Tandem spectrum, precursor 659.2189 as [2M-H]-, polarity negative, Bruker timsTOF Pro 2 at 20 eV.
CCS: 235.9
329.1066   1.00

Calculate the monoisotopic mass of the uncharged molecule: 330.1128
Which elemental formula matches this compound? C16H15FN4O3
What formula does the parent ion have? C32H29F2N8O6-
